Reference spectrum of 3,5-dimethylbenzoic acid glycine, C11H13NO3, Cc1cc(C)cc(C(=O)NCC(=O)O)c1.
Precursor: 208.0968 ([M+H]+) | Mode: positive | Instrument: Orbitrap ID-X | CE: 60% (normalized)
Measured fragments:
low | 77.0382 [C6H5+], 53.0384
mid | 123.0801, 133.0645 [C9H9O+]
high | 105.0695 [C8H9+], 79.0539, 103.0539 [C8H7+], 95.0488
